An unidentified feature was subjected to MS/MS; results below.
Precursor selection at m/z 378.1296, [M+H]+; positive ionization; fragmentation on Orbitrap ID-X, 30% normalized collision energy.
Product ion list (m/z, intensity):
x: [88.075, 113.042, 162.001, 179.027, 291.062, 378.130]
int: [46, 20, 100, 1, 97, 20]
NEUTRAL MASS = 377.1232
PRECURSOR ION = C18H24N3O2S2+
FRAGMENTS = 291.062 C14H15N2OS2+; 162.001 C8H4NOS+; 113.042 C6H9S+; 88.075 C4H10NO+
NEUTRAL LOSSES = C4H9NO (morpholine) to 291.062
FORMULA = C18H23N3O2S2
RDBE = 9
GROUPS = amide, tertiary amine, thioether, benzene ring, morpholine, thiazole
SMILES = O=C(NCC1(N2CCOCC2)CCSCC1)c1ccc2ncsc2c1
